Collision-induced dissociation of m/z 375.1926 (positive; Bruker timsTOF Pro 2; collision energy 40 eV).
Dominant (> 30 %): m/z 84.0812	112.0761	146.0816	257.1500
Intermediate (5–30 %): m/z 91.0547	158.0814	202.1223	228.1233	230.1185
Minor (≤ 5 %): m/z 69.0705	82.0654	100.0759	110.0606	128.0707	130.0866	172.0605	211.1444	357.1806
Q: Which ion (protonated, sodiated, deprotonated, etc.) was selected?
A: [M+H]+
Q: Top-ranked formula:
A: C20H26N2O5
Q: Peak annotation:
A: 257.1500 C12H21N2O4+, 230.1185 C14H16NO2+, 202.1223 C13H16NO+, 158.0814 C7H12NO3+, 146.0816 C6H12NO3+, 112.0761 C6H10NO+, 91.0547 C7H7+, 84.0812 C5H10N+
Q: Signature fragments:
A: 91.0547 = benzyl/tropylium; 84.0812 = tetrahydropyridinium (piperidine type)
Q: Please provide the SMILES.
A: c1ccccc1CC(=O)N1CCCC(C(=O)N2CCC(O)(C(=O)O)CC2)C1
Q: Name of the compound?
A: 4-hydroxy-1-[1-(2-phenylacetyl)piperidine-3-carbonyl]piperidine-4-carboxylic acid
